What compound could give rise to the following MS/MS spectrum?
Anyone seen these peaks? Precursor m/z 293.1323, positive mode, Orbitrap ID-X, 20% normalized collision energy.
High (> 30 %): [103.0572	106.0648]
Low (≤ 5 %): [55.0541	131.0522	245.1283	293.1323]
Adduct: [M+H]+
Formula: C15H20N2O2S
Groups: amide; lactam; thioether; benzene ring
Smiles: S(C)CC(C)(C)C(=O)N1CC(=O)Nc2ccccc2C1
